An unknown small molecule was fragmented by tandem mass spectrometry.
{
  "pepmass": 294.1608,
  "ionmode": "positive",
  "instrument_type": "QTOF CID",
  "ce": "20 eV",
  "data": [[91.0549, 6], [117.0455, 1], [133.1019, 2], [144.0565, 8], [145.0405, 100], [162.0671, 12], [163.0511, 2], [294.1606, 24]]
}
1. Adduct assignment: [M+H]+
2. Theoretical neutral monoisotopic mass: 293.1528
3. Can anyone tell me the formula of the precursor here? C18H20N3O+
4. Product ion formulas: 162.0671 C8H8N3O+, 145.0405 C8H5N2O+, 144.0565 C8H6N3+, 91.0549 C7H7+
5. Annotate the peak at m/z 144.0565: C8H6N3+
6. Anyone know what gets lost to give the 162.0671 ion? C10H12
7. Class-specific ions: 91.0549 = benzyl/tropylium
8. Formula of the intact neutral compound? C18H19N3O
9. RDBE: 11
10. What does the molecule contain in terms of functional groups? amide; benzene ring; pyrazole
11. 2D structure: CCC(Cc1ccccc1)NC(=O)c1cccc2cn[nH]c12
